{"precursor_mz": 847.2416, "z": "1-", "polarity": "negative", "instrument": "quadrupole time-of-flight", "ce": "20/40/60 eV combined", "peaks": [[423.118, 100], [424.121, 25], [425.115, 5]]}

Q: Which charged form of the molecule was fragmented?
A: [2M-H]-
Q: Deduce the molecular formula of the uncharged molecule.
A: C18H24N4O4S2
